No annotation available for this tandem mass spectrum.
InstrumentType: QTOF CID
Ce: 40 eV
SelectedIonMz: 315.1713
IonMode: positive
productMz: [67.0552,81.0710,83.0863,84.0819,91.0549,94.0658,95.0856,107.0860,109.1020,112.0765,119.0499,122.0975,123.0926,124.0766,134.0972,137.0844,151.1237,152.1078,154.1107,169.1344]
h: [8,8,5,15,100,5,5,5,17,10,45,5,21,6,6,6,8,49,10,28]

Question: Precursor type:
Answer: [M+H]+
Question: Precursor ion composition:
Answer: C18H23N2O3+
Question: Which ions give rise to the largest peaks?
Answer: 169.1344 C9H17N2O+, 123.0926 C7H11N2+, 119.0499 C8H7O+, 109.1020 C8H13+, 91.0549 C7H7+
Question: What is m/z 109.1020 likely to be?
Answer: C8H13+
Question: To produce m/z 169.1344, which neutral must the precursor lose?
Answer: C9H6O2
Question: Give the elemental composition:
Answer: C18H22N2O3
Question: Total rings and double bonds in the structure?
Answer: 9
Question: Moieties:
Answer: benzene ring
Question: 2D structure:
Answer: CC(C)(C)C1OCCC1c1noc(C2Cc3ccccc3O2)n1
Question: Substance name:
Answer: rac-3-[(2R,3S)-2-tert-butyloxolan-3-yl]-5-(2,3-dihydro-1-benzofuran-2-yl)-1,2,4-oxadiazole
